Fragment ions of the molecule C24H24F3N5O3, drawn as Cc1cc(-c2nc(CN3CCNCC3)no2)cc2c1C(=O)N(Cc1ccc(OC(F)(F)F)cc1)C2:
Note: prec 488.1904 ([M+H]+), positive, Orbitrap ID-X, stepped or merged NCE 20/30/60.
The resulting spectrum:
{99.0915, 100%}
{70.0650, 23%}
{56.0494, 18%}
{84.0680, 4%}
{488.1923, 3%}
{44.0495, 3%}
{97.0759, 2%}
